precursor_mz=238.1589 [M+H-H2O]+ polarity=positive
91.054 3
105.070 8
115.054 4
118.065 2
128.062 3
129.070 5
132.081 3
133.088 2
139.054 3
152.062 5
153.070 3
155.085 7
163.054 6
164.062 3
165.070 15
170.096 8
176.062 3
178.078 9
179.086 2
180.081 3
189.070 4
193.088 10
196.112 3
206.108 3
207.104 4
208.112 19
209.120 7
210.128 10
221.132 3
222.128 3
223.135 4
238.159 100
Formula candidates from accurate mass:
C17H21NO (-0.5 ppm), C9H23ClFN5 (-1.6 ppm), C12H21F4N (+4.6 ppm), C14H22FNO2 (-5.0 ppm); 5 CHNOPSFCl formulas within 5 ppm
Formula:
C17H21NO
Can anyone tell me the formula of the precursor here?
C17H20N+
Note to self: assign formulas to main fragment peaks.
208.112 C15H14N+, 193.088 C14H11N+, 165.070 C13H9+
functional_groups:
alcohol, secondary amine, benzene ring, pyrrolidine, alkyne
Record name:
UNII-3I7Q54OZV9
Proposed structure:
Cc1cccc(C#CC2(O)CCCC3NCCC32)c1
Instrument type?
Orbitrap ID-X, MSn scans merged into one pseudo-MS2
Which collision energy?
NCE 20/40/45/60 merged
